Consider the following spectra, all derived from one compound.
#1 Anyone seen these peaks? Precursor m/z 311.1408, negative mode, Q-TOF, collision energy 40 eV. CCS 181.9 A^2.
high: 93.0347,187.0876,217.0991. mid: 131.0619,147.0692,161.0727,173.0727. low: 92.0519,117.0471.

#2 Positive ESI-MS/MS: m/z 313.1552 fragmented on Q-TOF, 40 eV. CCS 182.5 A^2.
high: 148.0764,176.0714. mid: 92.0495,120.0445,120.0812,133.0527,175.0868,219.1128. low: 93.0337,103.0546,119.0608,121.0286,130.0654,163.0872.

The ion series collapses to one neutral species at 312.1481 from 311.1408 as [M-H]-; 312.1479 from 313.1552 as [M+H]+.
Formula: C18H20N2O3
Fragments: from the [M-H]- precursor, 217.0991 C12H13N2O2-; 187.0876 C11H11N2O-; 173.0727 C10H9N2O-; 161.0727 C9H9N2O-; 93.0347 C6H5O-
Smiles: CCC(=O)Nc1cccc(C(=O)NCCOc2ccccc2)c1
